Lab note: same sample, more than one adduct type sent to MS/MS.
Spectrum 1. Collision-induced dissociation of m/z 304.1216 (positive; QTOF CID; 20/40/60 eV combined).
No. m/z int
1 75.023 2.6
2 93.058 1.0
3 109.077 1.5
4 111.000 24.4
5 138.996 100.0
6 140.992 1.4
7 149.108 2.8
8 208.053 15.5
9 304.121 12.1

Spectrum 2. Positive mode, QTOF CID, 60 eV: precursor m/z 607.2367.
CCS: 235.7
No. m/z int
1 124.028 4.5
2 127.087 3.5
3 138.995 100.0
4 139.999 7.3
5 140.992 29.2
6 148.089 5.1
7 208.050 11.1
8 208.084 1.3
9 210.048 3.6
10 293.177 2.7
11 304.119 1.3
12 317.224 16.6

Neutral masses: 303.1143 from 304.1216 as [M+H]+, 303.1147 from 607.2367 as [2M+H]+.
Molecular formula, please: C16H18ClN3O. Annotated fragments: from the [M+H]+ precursor, 208.053 C11H11ClNO+, 138.996 C7H4ClO+, 111.000 C6H4Cl+. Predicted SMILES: Cc1n[nH]c(C)c1C1CCCN1C(=O)c1ccccc1Cl.
